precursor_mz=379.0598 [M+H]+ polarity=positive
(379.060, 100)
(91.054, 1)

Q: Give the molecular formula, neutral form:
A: C17H18N2O2S3
Q: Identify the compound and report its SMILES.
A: CC(C)c1csc(-c2csc(S(=O)(=O)NCc3ccccc3)c2)n1
Q: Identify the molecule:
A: N-BENZYL-4-[4-(PROPAN-2-YL)-1,3-THIAZOL-2-YL]THIOPHENE-2-SULFONAMIDE
Q: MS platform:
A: Orbitrap ID-X
Q: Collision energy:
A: NCE 20
